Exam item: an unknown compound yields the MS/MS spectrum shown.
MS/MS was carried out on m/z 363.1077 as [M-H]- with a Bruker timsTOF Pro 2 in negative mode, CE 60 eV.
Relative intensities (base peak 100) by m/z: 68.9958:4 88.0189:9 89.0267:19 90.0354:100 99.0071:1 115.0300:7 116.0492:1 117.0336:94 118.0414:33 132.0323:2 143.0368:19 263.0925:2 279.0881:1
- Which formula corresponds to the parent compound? C17H15F3N4O2
- Structure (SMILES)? [nH]1nnc2cc(C(=O)NCc3ccc(COCC(F)(F)F)cc3)ccc12
- Which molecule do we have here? N-({4-[(2,2,2-trifluoroethoxy)methyl]phenyl}methyl)-1H-1,2,3-benzotriazole-5-carboxamide
